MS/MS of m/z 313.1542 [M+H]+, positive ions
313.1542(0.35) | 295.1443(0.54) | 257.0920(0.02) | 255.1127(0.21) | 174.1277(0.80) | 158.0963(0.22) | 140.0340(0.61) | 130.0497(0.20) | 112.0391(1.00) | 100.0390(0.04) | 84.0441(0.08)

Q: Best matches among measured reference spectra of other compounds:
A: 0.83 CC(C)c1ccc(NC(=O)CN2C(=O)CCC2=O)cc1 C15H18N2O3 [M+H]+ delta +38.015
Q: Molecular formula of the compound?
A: C18H20N2O3
Q: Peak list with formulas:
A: 295.1443 C18H19N2O2+; 174.1277 C12H16N+; 158.0963 C11H12N+; 140.0340 C6H6NO3+; 112.0391 C5H6NO2+
Q: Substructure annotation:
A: amide; imide; benzene ring
Q: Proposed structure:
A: C1(C)(C)C=C(C)c2ccccc2N1C(=O)CN1C(=O)CCC1=O
Q: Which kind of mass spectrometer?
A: Orbitrap ID-X
Q: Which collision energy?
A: NCE 20
